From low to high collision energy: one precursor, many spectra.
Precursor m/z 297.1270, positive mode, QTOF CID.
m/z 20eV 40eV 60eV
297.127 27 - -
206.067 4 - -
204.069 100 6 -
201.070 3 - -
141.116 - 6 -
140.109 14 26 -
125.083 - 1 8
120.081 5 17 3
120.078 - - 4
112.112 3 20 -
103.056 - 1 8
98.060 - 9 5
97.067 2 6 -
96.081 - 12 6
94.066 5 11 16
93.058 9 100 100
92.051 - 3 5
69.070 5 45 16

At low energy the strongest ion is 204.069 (C8H14NO3S+), but at high energy 93.058 (C6H7N+) outgrows it.
Which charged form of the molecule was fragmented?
[M+H]+
Molecular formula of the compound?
C14H20N2O3S
Assigned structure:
CC(C(=O)NCCS(=O)(=O)Nc1ccccc1)C1CC1
